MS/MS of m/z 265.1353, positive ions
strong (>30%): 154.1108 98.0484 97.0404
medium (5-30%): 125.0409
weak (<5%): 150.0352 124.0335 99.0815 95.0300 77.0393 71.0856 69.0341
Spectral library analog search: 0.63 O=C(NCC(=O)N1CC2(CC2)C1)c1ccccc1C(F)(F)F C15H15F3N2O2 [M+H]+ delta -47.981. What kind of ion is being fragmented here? [M+H]+. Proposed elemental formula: C14H17FN2O2. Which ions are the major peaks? 154.1108 C8H14N2O+, 125.0409 C7H6FO+, 98.0484 C4H6N2O+. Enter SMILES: CC(C)(C)Cc1nnc(COc2ccccc2F)o1. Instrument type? Bruker timsTOF Pro 2. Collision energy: 40 eV. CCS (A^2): 159.8.
